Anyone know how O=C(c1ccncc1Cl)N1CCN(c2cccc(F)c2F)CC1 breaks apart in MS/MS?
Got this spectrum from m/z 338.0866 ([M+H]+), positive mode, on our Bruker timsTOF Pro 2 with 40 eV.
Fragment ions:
78.035  39 / 113.003  56 / 114.011  999 / 119.061  80 / 127.019  32 / 128.027  40 / 140.031  115 / 155.038  41 / 156.063  36 / 168.063  116 / 169.059  44 / 180.063  35 / 183.033  97 / 183.074  55 / 195.074  37 / 196.081  104 / 197.089  125 / 225.084  75 / 338.088  66
